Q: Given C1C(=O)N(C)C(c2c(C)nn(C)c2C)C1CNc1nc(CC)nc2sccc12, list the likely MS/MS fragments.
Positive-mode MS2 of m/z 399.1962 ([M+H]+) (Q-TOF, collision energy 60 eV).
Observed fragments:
82.066 <7> C5H8N+
110.007 <20>
110.061 <18> C6H8NO+
123.092 <7> C7H11N2+
135.002 <9> C6H3N2S+
135.093 <6> C8H11N2+
137.018 <22> C6H5N2S+
149.108 <20> C9H13N2+
161.109 <5> C10H13N2+
163.033 <37> C8H7N2S+
165.049 <5> C8H9N2S+
177.036 <4>
180.060 <6> C8H10N3S+
192.060 <100> C9H10N3S+
194.056 <6>
208.145 <6> C11H18N3O+
